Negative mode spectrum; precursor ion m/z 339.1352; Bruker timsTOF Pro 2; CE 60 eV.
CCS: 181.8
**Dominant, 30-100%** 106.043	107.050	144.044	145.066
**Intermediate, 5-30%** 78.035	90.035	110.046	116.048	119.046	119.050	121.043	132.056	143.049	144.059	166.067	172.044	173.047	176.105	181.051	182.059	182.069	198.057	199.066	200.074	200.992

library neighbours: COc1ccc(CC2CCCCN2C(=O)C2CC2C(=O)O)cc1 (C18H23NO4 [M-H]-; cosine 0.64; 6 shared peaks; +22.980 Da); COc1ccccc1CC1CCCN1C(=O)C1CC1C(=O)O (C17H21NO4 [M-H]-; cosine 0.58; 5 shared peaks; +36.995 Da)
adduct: [M-H]-
neutral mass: 340.1423
formula: C19H20N2O4
rdbe: 11
smiles: COc1ccccc1CC1CCCN1C(=O)c1cccc(C(=O)O)n1
name: 6-{2-[(2-methoxyphenyl)methyl]pyrrolidine-1-carbonyl}pyridine-2-carboxylic acid
